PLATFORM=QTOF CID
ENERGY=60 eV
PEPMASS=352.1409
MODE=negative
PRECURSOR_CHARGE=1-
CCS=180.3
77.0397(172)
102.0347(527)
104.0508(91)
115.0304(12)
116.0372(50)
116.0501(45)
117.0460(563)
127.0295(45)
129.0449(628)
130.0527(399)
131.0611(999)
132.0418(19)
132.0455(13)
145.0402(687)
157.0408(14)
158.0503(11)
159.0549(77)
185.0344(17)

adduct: [M-H]-
formula: C18H19N5O3
rdbe: 12
groups: amide; benzene ring; pyrazole
smiles: Cn1nccc1C1OCCC1NC(=O)Cn1c(=O)cnc2ccccc21
